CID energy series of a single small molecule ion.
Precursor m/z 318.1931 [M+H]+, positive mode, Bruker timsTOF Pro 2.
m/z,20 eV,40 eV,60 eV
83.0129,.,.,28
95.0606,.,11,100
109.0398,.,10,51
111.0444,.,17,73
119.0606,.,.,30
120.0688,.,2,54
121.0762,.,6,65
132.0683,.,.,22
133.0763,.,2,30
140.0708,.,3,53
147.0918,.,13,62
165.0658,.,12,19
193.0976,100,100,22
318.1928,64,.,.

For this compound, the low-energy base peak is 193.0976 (C10H13N2O2+) and the high-energy base peak is 95.0606 (C5H7N2+).
Product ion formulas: 193.0976 C10H13N2O2+, 165.0658 C8H9N2O2+, 147.0918 C9H11N2+, 140.0708 C7H10NO2+, 133.0763 C8H9N2+, 132.0683 C8H8N2+, 121.0762 C7H9N2+, 120.0688 C7H8N2+. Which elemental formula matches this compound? C16H23N5O2. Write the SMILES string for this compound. CN(CCn1cccn1)C(=O)C1CCCOC1c1nccn1C.
